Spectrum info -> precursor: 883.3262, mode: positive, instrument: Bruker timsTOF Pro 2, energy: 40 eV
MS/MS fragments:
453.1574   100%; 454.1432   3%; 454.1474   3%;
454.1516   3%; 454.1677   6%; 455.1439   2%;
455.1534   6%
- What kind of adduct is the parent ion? [2M+Na]+
- Predicted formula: C21H26N4O4S
